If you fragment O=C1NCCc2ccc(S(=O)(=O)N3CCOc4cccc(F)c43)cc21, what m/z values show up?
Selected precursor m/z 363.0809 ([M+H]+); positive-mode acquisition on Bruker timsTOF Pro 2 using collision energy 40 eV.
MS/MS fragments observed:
mass	int [%]
299.1202	3
269.1098	7
256.1119	2
218.0995	2
212.0404	3
195.0353	2
194.0291	3
168.0440	3
165.0695	2
153.0587	89
152.0517	10
147.0688	100
138.0353	14
130.0445	3
124.0588	2
124.0553	3
118.0414	9
90.0465	2
83.0290	3
77.0399	3
Collision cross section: 195.0
